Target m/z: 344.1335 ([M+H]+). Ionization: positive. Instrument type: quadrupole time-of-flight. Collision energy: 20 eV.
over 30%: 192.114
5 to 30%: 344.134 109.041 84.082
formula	C14H16F3N5O2
fragments	84.082 C5H10N+
diagnostic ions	84.082 = tetrahydropyridinium (piperidine type)
smiles	Cc1cc(C(=O)N2CCCCC2c2nnc(CC(F)(F)F)o2)[nH]n1
